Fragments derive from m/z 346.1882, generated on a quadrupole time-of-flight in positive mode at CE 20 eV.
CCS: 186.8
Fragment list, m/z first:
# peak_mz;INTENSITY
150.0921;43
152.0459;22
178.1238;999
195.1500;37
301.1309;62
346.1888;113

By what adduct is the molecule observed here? [M+H]+
Top-ranked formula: C17H23N5O3
Functional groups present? methoxy; tertiary amine; urea; benzene ring; pyrimidine
Translate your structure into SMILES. COc1ccc(C(CN(C)C)NC(=O)Nc2cncnc2OC)cc1
What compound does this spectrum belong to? 3-[2-(dimethylamino)-1-(4-methoxyphenyl)ethyl]-1-(4-methoxypyrimidin-5-yl)urea
